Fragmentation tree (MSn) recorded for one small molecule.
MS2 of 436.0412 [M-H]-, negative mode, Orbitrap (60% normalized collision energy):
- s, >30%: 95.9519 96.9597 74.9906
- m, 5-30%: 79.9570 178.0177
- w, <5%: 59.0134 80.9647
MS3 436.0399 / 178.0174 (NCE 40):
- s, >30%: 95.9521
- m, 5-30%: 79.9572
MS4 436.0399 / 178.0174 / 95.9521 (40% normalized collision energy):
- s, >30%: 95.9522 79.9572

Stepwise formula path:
C12H22NO10S3-, minus C7H14O6S2 gives C5H8NO4S-, minus C5H8N gives O4S-
- What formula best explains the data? C12H23NO10S3
- Compound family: Organooxygen compounds / Carbohydrates and carbohydrate conjugates
- Biosynthetic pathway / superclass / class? Amino acids and Peptides / Amino acid glycosides
- Which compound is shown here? Glucoraphanin
- SMILES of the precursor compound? C[S+]([O-])CCCCC(=NOS(=O)(=O)O)SC1OC(CO)C(O)C(O)C1O
- Dominant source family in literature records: Brassicaceae
